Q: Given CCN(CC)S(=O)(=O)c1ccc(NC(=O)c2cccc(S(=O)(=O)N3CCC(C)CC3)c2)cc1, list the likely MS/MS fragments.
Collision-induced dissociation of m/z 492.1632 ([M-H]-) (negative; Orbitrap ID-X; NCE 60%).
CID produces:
strong (>30%): 195.068
medium (5-30%): 108.021 162.059 196.076 209.084 260.038
weak (<5%): 63.962 [O2S-] 64.970 [HO2S-] 92.050 [C6H6N-] 122.024 199.063 211.063 223.087 227.058 287.049 [C14H11N2O3S-] 372.114
